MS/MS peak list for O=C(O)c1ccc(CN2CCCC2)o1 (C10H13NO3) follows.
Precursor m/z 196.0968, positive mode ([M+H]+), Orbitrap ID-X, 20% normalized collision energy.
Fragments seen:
mz <- c(125.0232, 196.0968, 81.0333, 70.0649)
intensity <- c(100, 37, 14, 11)
ion <- c("C6H5O3+", "C10H14NO3+", "C5H5O+", "C4H8N+")
